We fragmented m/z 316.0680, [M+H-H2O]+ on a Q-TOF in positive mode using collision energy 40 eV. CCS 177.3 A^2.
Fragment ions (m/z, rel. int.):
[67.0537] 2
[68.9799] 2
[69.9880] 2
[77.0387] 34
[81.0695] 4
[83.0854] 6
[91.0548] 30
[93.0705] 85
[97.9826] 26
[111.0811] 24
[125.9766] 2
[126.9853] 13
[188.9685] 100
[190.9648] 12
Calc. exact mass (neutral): 333.0705
Which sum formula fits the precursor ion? C13H18NO4S2+
Peak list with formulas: 188.9685 C6H5O3S2+, 93.0705 C7H9+, 77.0387 C6H5+
m/z 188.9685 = C6H5O3S2+
What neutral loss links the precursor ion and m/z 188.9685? C7H13NO
Determine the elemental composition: C13H19NO5S2
Double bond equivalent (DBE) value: 5
What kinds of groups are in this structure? carboxylic acid; amide; sulfone; thiophene
Structure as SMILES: CC(C)CC(CNC(=O)c1ccc(S(C)(=O)=O)s1)C(=O)O
